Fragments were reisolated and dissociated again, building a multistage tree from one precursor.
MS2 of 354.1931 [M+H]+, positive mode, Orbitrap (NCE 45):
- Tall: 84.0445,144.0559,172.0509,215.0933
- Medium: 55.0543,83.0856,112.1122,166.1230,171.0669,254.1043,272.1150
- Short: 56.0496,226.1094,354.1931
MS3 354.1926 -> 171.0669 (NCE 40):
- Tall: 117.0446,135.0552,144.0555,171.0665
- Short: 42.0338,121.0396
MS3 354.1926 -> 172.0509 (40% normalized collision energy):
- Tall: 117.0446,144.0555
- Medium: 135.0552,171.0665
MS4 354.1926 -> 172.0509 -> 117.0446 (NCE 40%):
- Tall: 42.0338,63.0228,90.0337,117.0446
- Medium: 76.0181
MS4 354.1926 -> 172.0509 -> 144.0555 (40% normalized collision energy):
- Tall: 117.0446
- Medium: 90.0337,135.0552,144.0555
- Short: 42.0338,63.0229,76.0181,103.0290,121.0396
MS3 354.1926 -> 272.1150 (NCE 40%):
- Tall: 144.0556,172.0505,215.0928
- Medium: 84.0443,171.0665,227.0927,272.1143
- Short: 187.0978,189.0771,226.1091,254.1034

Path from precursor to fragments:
C19H24N5O2+ -(C10H17NO2)-> C9H7N4+
C19H24N5O2+ -(C10H18N2O)-> C9H6N3O+ -(C2HNO)-> C7H5N2+
C19H24N5O2+ -(C10H18N2O)-> C9H6N3O+ -(CO)-> C8H6N3+
C19H24N5O2+ -(C6H10)-> C13H14N5O2+
Q: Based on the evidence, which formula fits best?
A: C19H23N5O2
Q: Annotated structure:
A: c1cc(C(=O)NC2CCN(C3CCCCC3)C2=O)cc(-c2ncc[nH]2)n1
